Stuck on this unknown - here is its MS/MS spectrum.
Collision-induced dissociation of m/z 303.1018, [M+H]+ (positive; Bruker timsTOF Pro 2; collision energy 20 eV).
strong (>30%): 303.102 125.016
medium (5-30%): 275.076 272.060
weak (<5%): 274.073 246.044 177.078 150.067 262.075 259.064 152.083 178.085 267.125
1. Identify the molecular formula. C15H15ClN4O
2. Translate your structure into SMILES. CCN(Cc1ccccc1Cl)c1ncnc2onc(C)c12
